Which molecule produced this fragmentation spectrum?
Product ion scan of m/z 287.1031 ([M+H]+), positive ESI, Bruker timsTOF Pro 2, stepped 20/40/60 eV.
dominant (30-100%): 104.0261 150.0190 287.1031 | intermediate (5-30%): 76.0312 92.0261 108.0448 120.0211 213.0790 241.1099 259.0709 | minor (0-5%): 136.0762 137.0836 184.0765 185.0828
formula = C15H14N2O4
smiles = c1cc([N+](=O)[O-])ccc1C(=O)Nc1ccc(OCC)cc1
